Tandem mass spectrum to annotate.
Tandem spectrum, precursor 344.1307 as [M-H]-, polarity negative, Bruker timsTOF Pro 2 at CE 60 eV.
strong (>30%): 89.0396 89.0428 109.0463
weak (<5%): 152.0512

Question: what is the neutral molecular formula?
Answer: C19H20FNO4
Question: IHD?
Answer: 10
Question: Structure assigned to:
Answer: 3-[(3-fluoro-2-methylphenyl)formamido]-3-(3-methoxyphenyl)butanoic acid
Question: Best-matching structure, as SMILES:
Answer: COc1cccc(C(C)(CC(=O)O)NC(=O)c2cccc(F)c2C)c1
